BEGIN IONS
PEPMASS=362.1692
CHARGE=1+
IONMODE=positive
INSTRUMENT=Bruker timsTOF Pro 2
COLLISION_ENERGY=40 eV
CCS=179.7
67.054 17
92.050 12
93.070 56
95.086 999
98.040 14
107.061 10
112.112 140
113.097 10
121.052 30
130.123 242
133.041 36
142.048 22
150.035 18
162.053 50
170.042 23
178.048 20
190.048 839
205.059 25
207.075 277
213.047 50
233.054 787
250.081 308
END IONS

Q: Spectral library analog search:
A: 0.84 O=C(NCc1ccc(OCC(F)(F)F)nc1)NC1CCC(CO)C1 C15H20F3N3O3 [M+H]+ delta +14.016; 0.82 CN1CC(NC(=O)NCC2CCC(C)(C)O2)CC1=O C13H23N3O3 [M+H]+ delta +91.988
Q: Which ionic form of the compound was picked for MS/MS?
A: [M+H]+
Q: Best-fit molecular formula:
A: C16H22F3N3O3
Q: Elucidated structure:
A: O=C(NCc1ccnc(OCC(F)(F)F)c1)NC1CCCCC1CO
